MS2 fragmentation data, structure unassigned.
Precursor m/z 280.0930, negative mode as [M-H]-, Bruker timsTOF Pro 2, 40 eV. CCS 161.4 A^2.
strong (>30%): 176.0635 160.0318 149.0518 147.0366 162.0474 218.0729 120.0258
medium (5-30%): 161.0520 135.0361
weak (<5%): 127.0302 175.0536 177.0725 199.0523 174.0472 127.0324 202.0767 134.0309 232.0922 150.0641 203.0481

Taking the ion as [M-H]-, the neutral mass is 280.0930 + 1.0073 = 281.1003 Da.
27 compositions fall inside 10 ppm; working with C13H16FN3OS (+1.7 ppm; RDBE 7).
Peak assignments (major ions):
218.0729 C11H9FN3O-, loss of C2H6S
176.0635 C9H7FN3-, loss of C4H8OS
162.0474 C8H5FN3-, loss of C5H10OS
161.0520 C9H6FN2-, loss of C4H9NOS
160.0318 C8H3FN3-, loss of C5H12OS
149.0518 C8H6FN2-, loss of C5H9NOS
147.0366 C8H4FN2-, loss of C5H11NOS
Fragment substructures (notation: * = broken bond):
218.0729 *C(C)(O)CNc1ncnc2ccc(F)cc12
176.0635 *CNc1ncnc2ccc(F)cc12
162.0474 *Nc1ncnc2ccc(F)cc12
160.0318 *Nc1ncnc2ccc(F)cc12
Confirmed: CSCC(C)(O)CNc1ncnc2ccc(F)cc12 (C13H16FN3OS).
